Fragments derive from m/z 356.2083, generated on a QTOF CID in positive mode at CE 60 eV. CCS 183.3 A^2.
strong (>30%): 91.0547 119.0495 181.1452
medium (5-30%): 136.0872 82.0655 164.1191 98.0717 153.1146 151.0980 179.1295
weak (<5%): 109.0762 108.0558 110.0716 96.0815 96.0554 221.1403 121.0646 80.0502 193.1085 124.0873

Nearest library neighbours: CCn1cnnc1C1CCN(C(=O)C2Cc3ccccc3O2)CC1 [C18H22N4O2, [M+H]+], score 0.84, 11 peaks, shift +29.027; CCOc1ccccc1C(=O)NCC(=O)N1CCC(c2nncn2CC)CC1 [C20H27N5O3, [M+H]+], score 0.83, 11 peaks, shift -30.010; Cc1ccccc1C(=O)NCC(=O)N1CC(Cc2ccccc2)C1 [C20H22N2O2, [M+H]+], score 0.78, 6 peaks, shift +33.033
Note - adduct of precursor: [M+H]+
Proposed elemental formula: C19H25N5O2
Identify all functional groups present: amide; benzene ring; piperidine
Identify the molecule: N-{2-[4-(4-ethyl-4H-1,2,4-triazol-3-yl)piperidin-1-yl]-2-oxoethyl}-2-methylbenzamide
Deduced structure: CCn1cnnc1C1CCN(C(=O)CNC(=O)c2ccccc2C)CC1
